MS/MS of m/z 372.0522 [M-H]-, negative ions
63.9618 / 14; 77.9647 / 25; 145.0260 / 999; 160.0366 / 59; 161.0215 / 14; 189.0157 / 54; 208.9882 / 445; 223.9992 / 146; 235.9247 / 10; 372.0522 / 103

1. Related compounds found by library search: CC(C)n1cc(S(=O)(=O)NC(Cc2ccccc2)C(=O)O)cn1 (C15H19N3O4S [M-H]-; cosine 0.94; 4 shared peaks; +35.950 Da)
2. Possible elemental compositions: C16H14F3NO4S (-0.2 ppm), C18H12FNO7 (-0.8 ppm), C17H7F4N5O (+2.2 ppm); 72 CHNOPSFCl formulas within 5 ppm
3. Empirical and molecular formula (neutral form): C16H14F3NO4S
4. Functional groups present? carboxylic acid; sulfonamide; benzene ring; trifluoromethyl
5. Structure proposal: O=C(O)C(Cc1ccccc1)NS(=O)(=O)c1ccccc1C(F)(F)F
6. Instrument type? Orbitrap ID-X
7. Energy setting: NCE 20/30/60 merged
